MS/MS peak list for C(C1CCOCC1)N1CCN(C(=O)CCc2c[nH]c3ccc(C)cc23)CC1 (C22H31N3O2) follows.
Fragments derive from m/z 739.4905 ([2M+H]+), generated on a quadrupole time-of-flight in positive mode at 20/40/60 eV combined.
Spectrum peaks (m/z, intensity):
Low abundance [0-5%]: 186.0943
Less abundant [5-30%]: 185.1640 [C10H21N2O+] 144.0819 [C10H10N+]
Abundant [30-100%]: 370.2499 [C22H32N3O2+]
Ion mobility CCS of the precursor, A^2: 279.6
